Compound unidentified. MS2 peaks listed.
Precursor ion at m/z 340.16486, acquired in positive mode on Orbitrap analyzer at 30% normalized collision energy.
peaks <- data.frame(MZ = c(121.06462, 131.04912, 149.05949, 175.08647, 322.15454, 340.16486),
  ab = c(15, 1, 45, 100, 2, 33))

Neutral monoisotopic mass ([M+H]+): 340.16486 - 1.0073 = 339.1576 Da
Candidates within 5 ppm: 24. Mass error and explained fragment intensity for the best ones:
C14H22ClN7O +0.4 ppm, 100%
C13H22N7O2P +1.0 ppm, 100%
C19H21N3O3 -2.1 ppm, 100%
C12H18FN9O2 +2.5 ppm, 100%
Rather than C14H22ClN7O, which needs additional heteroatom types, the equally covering C19H21N3O3 is selected (-2.1 ppm, RDBE 11).
Explained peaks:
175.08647 C10H11N2O+, loss of C9H11NO2
149.05949 C9H9O2+, loss of C10H13N3O
121.06462 C8H9O+, loss of C11H13N3O2
Formula C19H21N3O3 - structure c1coc(-c2cn(C)c(CCNC(=O)c3ccccc3OCC)n2)c1.
